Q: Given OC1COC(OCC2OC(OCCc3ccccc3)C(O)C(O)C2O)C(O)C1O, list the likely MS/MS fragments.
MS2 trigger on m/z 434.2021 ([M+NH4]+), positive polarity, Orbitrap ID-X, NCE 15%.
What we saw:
mz,intensity
85.0285,33
97.0285,14
115.0392,16
127.0391,28
133.0497,32
145.0497,100
150.0763,18
163.0604,81
259.0812,21
285.1337,80
295.1029,21
434.2021,11
